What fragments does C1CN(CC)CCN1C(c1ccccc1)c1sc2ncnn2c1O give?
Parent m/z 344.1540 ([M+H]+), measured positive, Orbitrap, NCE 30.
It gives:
115.1228	999
175.0326	26
202.0433	241
230.0384	656
344.1531	21
